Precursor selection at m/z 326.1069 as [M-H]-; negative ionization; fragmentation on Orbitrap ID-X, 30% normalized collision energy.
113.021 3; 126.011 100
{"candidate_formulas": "C18H18ClN3O (+1.0 ppm), C10H19ClF5N3O (+1.5 ppm), C9H19F5N3O2P (+2.1 ppm), C15H19ClFN3O2 (-2.5 ppm); 24 CHNOPSFCl formulas within 5 ppm", "formula": "C18H18ClN3O", "smiles": "Cc1cc2cc(CNC(=O)Nc3ccc(Cl)cc3)ccc2n1C"}
